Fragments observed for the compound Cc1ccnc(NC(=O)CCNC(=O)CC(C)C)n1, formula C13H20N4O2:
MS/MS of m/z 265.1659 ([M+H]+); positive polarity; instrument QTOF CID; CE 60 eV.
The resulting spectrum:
major | 110.072 [C5H8N3+], 93.045 [C5H5N2+]
moderate | 122.072 [C6H8N3+]
